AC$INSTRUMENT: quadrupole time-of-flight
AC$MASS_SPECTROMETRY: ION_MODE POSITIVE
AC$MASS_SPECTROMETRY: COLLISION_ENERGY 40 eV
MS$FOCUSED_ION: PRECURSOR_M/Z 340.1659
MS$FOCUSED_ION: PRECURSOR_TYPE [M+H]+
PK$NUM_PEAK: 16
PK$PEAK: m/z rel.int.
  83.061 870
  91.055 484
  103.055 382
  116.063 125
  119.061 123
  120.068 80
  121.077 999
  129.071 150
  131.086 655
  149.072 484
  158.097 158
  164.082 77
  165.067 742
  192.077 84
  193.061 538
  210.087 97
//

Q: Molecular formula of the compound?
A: C19H21N3O3
Q: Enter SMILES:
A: Cn1ccnc1C1C(C(=O)O)CC(=O)N1CC1(c2ccccc2)CC1
